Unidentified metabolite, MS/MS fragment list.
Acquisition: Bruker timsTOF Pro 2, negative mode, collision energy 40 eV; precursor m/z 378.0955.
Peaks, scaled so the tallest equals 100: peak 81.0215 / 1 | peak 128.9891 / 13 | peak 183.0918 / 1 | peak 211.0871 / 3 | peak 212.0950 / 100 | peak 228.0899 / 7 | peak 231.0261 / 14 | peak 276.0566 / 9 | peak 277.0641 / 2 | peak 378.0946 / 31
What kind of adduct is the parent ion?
[M-H]-
exact_mass_neutral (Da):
379.1024
Precursor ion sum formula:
C17H20N3O3S2-
Peak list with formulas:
231.0261 C8H11N2O2S2-; 212.0950 C13H12N2O-; 211.0871 C13H11N2O-; 128.9891 C4H3NO2S-
The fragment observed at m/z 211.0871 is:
C13H11N2O-
If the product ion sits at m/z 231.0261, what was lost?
C9H9NO
Assigned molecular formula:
C17H21N3O3S2
What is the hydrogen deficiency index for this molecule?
9
Functional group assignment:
amide; sulfonamide; thioether; benzene ring
Translate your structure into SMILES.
S(=O)(=O)(c1c[nH]c(C(=O)Nc2ccc(C)c(C)c2)c1)N1CCSCC1
